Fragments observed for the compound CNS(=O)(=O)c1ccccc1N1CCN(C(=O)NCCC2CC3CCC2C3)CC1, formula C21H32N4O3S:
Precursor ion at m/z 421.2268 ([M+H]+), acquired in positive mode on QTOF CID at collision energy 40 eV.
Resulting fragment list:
124.0221	13 [C6H6NS+]
132.0810	6 [C9H10N+]
136.0220	21 [C7H6NS+]
148.0222	23 [C8H6NS+]
150.0377	21 [C8H8NS+]
159.0924	12 [C10H11N2+]
162.0377	14 [C9H8NS+]
178.0329	65 [C9H8NOS+]
179.0641	8 [C9H11N2S+]
189.0486	20
190.0565	25
191.0540	5
207.0596	23 [C10H11N2OS+]
225.0700	100
227.0673	6
256.1121	16
Ion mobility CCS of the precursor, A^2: 206.7
